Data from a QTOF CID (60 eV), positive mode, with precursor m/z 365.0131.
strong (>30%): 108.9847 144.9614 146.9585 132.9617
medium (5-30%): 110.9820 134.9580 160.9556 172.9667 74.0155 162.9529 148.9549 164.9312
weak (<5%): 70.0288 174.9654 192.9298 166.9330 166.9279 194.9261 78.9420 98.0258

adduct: [M+H]+
neutral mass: 364.0051
precursor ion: C13H15Cl2N2O4S+
fragments: 164.9312 C5H3Cl2S+, 144.9614 C6H3Cl2+, 108.9847 C6H2Cl+, 74.0155 C6H2+, 70.0288 C3H4NO+
formula: C13H14Cl2N2O4S
rdbe: 7
groups: imide, sulfonamide, benzene ring, aryl chloride
smiles: CC(C)N1C(=O)CC(NS(=O)(=O)c2c(Cl)cccc2Cl)C1=O
name: 2,6-dichloro-N-[2,5-dioxo-1-(propan-2-yl)pyrrolidin-3-yl]benzene-1-sulfonamide
